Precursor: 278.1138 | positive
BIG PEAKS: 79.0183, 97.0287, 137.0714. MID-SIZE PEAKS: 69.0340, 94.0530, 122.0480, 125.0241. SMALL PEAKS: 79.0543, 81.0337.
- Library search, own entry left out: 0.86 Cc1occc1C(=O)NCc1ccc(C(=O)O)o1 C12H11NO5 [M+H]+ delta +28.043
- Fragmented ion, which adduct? [M+H]+
- Elemental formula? C13H15N3O4
- What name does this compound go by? 5-({[5-(propan-2-yl)-1H-pyrazol-3-yl]formamido}methyl)furan-2-carboxylic acid
- Candidate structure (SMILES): CC(C)c1cc(C(=O)NCc2ccc(C(=O)O)o2)n[nH]1
- MS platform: Bruker timsTOF Pro 2
- Which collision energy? 60 eV
- CCS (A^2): 163.5
